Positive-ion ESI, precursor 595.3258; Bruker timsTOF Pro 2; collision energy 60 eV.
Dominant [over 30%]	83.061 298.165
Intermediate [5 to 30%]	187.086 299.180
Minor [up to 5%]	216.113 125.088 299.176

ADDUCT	[2M+H]+
NEUTRAL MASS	297.1590
FORMULA	C16H19N5O
FRAGMENTS	298.165 C16H20N5O+, 187.086 C11H11N2O+, 83.061 C4H7N2+
GROUPS	methoxy; secondary amine; benzene ring; imidazole; pyrazole
SMILES	COc1ccc(-c2n[nH]cc2CNCc2cncn2C)cc1
